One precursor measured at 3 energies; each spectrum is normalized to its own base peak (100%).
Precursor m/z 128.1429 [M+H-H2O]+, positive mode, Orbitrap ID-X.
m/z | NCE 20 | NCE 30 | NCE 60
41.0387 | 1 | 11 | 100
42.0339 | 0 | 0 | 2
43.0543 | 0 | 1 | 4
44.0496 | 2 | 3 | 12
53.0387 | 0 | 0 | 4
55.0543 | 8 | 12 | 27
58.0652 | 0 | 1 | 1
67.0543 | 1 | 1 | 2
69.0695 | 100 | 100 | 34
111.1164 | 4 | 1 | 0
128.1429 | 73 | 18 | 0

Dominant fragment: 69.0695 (C5H9+) at low energy, 41.0387 (C3H5+) at high energy.
1. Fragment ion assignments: 69.0695 C5H9+, 55.0543 C4H7+, 44.0496 C2H6N+, 41.0387 C3H5+
2. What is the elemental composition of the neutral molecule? C8H19NO
3. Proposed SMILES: CC(N)CCCC(C)(C)O
